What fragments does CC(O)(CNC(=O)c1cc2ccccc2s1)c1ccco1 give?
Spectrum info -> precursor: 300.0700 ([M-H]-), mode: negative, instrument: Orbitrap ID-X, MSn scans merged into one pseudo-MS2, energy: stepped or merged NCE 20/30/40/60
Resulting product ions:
41.9982 [24] [CNO-];
56.9803 [47];
70.0298 [9] [C3H4NO-];
98.0246 [20] [C4H4NO2-];
101.0397 [2];
133.0116 [100] [C8H5S-];
166.0506 [23] [C8H8NO3-];
232.0434 [17] [C12H10NO2S-];
300.0703 [17] [C16H14NO3S-]
